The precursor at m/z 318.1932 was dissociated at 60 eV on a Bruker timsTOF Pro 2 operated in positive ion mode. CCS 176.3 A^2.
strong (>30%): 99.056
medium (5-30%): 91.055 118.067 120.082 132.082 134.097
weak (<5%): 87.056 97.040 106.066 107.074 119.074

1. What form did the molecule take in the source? [M+H]+
2. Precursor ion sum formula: C16H24N5O2+
3. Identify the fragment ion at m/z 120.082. C8H10N+
4. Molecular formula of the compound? C16H23N5O2
5. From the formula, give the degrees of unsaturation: 8
6. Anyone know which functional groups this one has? aniline nitrogen, urea, benzene ring
7. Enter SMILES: CCN(CCNC(=O)NCc1nc(C)no1)c1ccccc1C
